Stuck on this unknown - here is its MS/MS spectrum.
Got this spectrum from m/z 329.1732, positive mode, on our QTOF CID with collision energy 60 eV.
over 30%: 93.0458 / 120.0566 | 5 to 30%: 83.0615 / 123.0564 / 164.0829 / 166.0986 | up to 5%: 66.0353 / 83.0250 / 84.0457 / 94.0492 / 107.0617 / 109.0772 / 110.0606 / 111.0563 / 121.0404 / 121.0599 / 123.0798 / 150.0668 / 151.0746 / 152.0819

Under [M+H]+, neutral M equals 329.1732 - 1.0073 = 328.1659 Da.
Filtering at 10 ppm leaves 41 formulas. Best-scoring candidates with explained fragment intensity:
C13H21FN6O3 0.0 ppm, 100%
C16H20N6O2 +3.5 ppm, 100%
C15H24N2O6 +7.6 ppm, 100%
Fragments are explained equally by C16H20N6O2 and C15H24N2O6; identified formula C16H20N6O2 (+3.5 ppm, RDBE 10).
Formulas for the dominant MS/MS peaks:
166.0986 C8H12N3O+, loss of C8H9N3O
164.0829 C8H10N3O+, loss of C8H11N3O
123.0564 C6H7N2O+, loss of C10H14N4O
120.0566 C6H6N3+, loss of C10H15N3O2
93.0458 C5H5N2+, loss of C11H16N4O2
Suggested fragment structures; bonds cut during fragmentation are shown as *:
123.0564 *c1nc(C)cc(OC)n1
93.0458 *c1cnc(C)cn1
Hit: 4-methoxy-6-methyl-2-[4-(5-methylpyrazine-2-carbonyl)piperazin-1-yl]pyrimidine, C16H20N6O2, COc1cc(C)nc(N2CCN(C(=O)c3cnc(C)cn3)CC2)n1
